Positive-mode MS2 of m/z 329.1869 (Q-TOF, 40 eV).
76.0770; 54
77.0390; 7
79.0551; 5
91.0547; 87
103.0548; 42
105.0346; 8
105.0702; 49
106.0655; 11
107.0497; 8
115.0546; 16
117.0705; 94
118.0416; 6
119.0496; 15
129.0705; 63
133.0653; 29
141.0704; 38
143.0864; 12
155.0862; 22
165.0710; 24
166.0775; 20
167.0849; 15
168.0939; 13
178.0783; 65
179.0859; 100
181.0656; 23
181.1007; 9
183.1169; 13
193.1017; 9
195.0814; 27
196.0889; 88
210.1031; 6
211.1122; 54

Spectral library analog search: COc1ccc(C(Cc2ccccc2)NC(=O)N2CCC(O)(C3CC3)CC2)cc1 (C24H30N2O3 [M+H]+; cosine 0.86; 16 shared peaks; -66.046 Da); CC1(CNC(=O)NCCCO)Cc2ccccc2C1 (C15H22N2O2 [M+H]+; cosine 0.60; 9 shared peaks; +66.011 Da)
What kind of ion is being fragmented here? [M+H]+
Candidate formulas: C19H24N2O3 (+2.8 ppm), C11H29ClN6OS (-4.8 ppm), C13H25N6O2P (+6.0 ppm); 37 CHNOPSFCl formulas within 10 ppm
Write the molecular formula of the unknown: C19H24N2O3
Predicted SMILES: COc1cccc(CC(NC(=O)NCC(C)O)c2ccccc2)c1
